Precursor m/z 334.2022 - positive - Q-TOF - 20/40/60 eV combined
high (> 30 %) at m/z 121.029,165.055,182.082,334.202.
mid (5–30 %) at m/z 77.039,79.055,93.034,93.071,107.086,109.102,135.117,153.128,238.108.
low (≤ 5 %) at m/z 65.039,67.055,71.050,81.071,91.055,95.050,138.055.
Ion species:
[M+H]+
Notable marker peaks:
77.039 = phenyl
Formula:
C19H27NO4
Determine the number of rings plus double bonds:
7
Functional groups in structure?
amide, alcohol, benzene ring
In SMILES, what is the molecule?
O=C(NC1CCOC2(CCCCC2)C1)c1ccc(OCCO)cc1
